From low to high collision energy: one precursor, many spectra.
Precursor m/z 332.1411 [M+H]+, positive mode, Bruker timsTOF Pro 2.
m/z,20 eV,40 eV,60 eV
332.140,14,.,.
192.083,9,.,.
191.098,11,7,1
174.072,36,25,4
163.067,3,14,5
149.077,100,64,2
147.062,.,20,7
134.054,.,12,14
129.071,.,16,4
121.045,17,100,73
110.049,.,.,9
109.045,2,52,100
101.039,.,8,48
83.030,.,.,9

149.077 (C10H10F+) is most intense at low collision energy but is overtaken by 109.045 (C7H6F+) at high collision energy.
Assign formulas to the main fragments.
191.098 C11H12FN2+; 163.067 C9H8FN2+; 149.077 C10H10F+; 147.062 C10H8F+; 121.045 C8H6F+; 109.045 C7H6F+; 101.039 C8H5+
Empirical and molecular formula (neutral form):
C17H18FN3O3
Predicted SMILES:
C1(c2nc(C3(c4ccc(F)cc4)CCC3)no2)CCC(C(N)=O)O1
